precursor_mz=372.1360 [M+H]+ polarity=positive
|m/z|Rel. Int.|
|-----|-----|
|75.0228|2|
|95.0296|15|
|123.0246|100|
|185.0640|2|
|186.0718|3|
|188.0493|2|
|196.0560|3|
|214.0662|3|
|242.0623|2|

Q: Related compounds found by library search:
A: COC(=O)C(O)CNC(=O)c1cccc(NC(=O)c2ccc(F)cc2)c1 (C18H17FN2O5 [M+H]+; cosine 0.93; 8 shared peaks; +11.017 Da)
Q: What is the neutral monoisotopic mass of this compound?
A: 371.1281
Q: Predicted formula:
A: C19H18FN3O4
Q: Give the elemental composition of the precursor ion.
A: C19H19FN3O4+
Q: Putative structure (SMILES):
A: NC(=O)C1CN(C(=O)c2cccc(NC(=O)c3ccc(F)cc3)c2)CCO1
Q: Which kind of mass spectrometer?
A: Bruker timsTOF Pro 2
Q: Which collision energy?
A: 60 eV
Q: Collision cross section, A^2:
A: 189.9
